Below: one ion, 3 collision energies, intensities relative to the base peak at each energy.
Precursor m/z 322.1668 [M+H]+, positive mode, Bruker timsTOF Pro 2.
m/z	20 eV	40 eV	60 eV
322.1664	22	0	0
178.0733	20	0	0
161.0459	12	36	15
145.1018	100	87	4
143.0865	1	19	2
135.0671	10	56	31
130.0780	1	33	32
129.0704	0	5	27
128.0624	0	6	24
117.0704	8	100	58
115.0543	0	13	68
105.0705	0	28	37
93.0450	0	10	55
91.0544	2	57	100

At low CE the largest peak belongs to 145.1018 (C11H13+); by high CE, 91.0544 (C7H7+) is largest.
- Key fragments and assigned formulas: 178.0733 C7H8N5O+, 161.0459 C7H5N4O+, 145.1018 C11H13+, 143.0865 C11H11+, 135.0671 C6H7N4+, 130.0780 C10H10+, 129.0704 C10H9+, 128.0624 C10H8+
- MolecularFormula: C18H19N5O
- SMILES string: CC1CC1C(NC(=O)Nc1nnc2ccccn12)c1ccccc1
